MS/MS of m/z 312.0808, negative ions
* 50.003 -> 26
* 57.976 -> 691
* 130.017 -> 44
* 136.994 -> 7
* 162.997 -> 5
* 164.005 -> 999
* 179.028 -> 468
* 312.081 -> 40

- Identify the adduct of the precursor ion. [M-H]-
- Which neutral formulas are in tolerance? C14H17FNO4P (+0.5 ppm), C16H15N3O2S (-1.3 ppm), C9H12FN9OS (+3.6 ppm), C11H18F3N3S2 (-4.3 ppm), C9H17F5NO3P (+4.6 ppm); 28 CHNOPSFCl formulas within 5 ppm
- Candidate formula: C16H15N3O2S
- Annotate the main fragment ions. 179.028 C8H7N2OS-; 164.005 C7H4N2OS-
- What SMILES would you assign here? N(C(=O)Nc1cccc(C)c1)c1nc2ccc(OC)cc2s1
- What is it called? 1-(6-methoxy-1,3-benzothiazol-2-yl)-3-(3-methylphenyl)urea
- Instrument: Orbitrap ID-X, MSn scans merged into one pseudo-MS2
- Which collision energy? stepped or merged NCE 15/20/40/60
